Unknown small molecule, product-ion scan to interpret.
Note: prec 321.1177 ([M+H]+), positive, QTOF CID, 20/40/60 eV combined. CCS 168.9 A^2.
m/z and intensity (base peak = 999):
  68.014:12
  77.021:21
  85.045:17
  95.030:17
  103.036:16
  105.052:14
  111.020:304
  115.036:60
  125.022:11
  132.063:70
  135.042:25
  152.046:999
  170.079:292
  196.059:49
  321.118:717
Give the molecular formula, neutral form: C12H15F3N4O3
Inferred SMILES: c1(OC)cc(NC(=O)N2CCC(O)(C(F)(F)F)CC2)ncn1
